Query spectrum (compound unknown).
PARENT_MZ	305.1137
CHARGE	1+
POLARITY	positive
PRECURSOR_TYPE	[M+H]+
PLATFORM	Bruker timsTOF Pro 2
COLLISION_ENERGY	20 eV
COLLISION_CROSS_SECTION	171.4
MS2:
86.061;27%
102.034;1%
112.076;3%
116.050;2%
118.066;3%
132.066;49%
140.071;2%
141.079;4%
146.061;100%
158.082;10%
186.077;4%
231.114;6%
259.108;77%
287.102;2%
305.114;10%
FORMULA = C15H16N2O5
SMILES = CC(Oc1cccc(C#N)c1)C(=O)N1CCOCC1C(=O)O
NAME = 4-[2-(3-cyanophenoxy)propanoyl]morpholine-3-carboxylic acid
